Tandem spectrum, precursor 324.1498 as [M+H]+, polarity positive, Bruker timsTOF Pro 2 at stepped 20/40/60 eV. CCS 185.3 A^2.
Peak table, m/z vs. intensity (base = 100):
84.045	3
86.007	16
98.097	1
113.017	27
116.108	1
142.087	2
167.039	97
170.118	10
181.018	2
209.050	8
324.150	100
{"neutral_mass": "323.1416", "precursor_ion": "C14H22N5O2S+", "fragments": "209.050 C8H9N4OS+, 170.118 C9H16NO2+, 167.039 C6H7N4S+", "formula": "C14H21N5O2S", "rdbe": "7", "groups": "amide, aniline nitrogen, morpholine, imidazole", "smiles": "Cc1cn2nc(NCCC(=O)N3CC(C)OC(C)C3)sc2n1"}
